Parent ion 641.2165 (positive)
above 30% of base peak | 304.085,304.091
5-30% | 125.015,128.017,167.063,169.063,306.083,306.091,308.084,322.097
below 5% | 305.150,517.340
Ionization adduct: [2M+H]+. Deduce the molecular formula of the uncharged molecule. C15H17ClN4O2. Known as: 5-[3-(4-chlorophenyl)-2,2-dimethylpropanamido]-1H-pyrazole-3-carboxamide. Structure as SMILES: CC(C)(Cc1ccc(Cl)cc1)C(=O)Nc1cc(C(N)=O)n[nH]1. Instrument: Bruker timsTOF Pro 2. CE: 60 eV. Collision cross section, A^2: 250.0.
